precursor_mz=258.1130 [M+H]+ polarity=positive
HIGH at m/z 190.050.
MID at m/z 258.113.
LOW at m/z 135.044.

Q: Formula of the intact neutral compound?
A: C15H15NO3
Q: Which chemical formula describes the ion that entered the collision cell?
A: C15H16NO3+
Q: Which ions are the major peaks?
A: 190.050 C10H8NO3+
Q: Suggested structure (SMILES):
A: CC1(OC(=O)c2ccc(-c3cnco3)cc2)CCC1
Q: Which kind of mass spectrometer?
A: Bruker timsTOF Pro 2
Q: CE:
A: 20 eV
Q: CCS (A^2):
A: 173.2
